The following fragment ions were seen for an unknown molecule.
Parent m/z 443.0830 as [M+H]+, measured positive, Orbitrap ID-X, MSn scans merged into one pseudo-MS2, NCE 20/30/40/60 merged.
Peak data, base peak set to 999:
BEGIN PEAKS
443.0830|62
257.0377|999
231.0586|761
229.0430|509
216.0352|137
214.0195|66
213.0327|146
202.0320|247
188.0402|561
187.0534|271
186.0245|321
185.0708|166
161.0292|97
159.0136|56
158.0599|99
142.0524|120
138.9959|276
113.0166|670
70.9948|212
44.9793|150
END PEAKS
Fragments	257.0377 C13H9N2O2S+; 231.0586 C12H11N2OS+; 229.0430 C12H9N2OS+; 213.0327 C8H9N2O3S+; 187.0534 C7H11N2O2S+; 138.9959 C5H3N2OS+; 113.0166 C4H5N2S+
Formula	C20H18N4O4S2
Rdbe	14
Groups	ester; amide; methoxy; benzene ring; pyridine; thiophene; thiazole
Smiles	CCOC(=O)Cc1csc(NC(=O)c2sc3nc4ccc(OC)cc4cc3c2N)n1
Name	ethyl (2-{[(3-amino-6-methoxythieno[2,3-b]quinolin-2-yl)carbonyl]amino}-1,3-thiazol-4-yl)acetate
